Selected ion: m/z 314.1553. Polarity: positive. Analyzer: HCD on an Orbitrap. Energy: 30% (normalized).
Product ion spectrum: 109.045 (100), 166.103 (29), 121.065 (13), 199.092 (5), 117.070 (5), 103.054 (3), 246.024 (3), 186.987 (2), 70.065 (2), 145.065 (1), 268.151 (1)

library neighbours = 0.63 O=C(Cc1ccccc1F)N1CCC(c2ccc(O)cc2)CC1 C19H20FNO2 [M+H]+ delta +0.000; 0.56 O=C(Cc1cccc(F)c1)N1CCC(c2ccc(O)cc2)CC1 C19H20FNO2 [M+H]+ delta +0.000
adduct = [M+H]+
neutral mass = 313.1478
formula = C19H20FNO2
fragments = 166.103 C10H13FN+, 121.065 C8H9O+, 117.070 C9H9+, 109.045 C7H6F+, 103.054 C8H7+
smiles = O=C(C(CO)c1ccccc1)N(Cc1ccccc1F)C1CC1
